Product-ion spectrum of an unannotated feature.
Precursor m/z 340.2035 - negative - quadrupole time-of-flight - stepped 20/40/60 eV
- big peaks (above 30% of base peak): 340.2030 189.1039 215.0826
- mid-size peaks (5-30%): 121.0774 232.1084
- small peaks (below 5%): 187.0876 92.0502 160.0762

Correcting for [M-H]-, the parent compound comes out at 340.2035 + 1.0073 = 341.2108 Da.
Of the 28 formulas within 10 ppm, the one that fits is C20H27N3O2 (+1.3 ppm, RDBE 9).
My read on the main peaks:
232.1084 C12H14N3O2-, loss of C8H12
215.0826 C12H11N2O2-, loss of C8H15N
189.1039 C11H13N2O-, loss of C9H13NO
187.0876 C11H11N2O-, loss of C9H15NO
121.0774 C7H9N2-, loss of C13H17NO2
Conclusion: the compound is O=C(NCCC1=CCCCC1)NCc1cccc(NC(=O)C2CC2)c1, formula C20H27N3O2.
